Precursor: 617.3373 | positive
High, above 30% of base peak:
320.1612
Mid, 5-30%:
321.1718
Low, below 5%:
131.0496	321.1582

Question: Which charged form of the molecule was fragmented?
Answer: [2M+Na]+
Question: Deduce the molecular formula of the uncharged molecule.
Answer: C19H23NO2
Question: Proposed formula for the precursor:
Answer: C38H46N2NaO4+
Question: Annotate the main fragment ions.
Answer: 320.1612 C19H23NNaO2+
Question: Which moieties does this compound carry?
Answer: amide, phenol, benzene ring
Question: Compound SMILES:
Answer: CC(C)(C)c1ccc(C(=O)NCCc2ccc(O)cc2)cc1
Question: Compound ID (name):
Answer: 4-tert-butyl-N-[2-(4-hydroxyphenyl)ethyl]benzamide
Question: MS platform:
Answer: Bruker timsTOF Pro 2
Question: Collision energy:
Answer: 60 eV
Question: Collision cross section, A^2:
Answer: 253.4
